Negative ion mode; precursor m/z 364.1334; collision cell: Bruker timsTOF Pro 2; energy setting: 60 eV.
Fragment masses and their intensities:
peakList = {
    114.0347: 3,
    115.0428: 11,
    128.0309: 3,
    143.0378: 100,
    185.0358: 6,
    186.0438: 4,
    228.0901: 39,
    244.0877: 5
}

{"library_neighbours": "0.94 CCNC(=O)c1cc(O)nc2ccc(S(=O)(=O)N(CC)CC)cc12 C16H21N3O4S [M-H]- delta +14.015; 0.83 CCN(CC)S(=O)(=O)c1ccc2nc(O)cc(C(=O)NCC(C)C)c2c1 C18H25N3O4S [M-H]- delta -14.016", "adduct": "[M-H]-", "formula": "C17H23N3O4S", "smiles": "CCN(CC)S(=O)(=O)c1ccc2nc(O)cc(C(=O)NC(C)C)c2c1"}
